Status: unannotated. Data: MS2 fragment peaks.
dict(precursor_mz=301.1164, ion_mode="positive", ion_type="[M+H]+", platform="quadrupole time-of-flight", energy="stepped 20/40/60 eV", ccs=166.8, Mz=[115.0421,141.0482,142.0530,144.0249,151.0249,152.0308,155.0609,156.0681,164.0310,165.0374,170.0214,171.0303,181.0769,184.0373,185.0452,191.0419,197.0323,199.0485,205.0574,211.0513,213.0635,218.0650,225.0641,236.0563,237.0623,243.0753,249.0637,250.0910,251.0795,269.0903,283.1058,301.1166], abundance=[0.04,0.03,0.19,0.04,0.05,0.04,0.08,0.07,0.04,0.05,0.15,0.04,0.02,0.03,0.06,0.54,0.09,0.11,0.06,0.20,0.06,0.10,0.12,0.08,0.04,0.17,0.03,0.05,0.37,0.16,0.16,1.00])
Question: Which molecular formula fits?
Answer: C14H15F3N2O2
Question: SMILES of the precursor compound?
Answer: COC1CC(CO)N(c2ccc(C#N)c(C(F)(F)F)c2)C1
